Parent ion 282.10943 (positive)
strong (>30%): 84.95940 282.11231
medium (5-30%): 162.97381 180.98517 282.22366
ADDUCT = [M+Na]+
NEUTRAL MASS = 259.1208
FORMULA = C15H17NO3
INSTRUMENT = Orbitrap ID-X
COLLISION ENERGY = NCE 20/30/60 merged
